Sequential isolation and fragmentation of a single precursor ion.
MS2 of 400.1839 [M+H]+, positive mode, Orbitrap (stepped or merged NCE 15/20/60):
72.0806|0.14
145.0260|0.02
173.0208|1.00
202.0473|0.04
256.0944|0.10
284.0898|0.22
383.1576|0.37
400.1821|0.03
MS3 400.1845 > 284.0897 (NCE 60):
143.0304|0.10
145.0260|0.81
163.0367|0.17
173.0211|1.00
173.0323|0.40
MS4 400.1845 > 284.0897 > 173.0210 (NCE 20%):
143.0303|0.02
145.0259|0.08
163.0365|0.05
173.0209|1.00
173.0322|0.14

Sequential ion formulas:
C19H25F3N3O3+ -(C5H12N2O)-> C14H13F3NO2+ -(C6H9NO)-> C8H4F3O+
Formula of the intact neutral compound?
C19H24F3N3O3
Q: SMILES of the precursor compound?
CC(C)N(CC(N)=O)C(=O)C1CCN(C(=O)c2ccc(C(F)(F)F)cc2)CC1
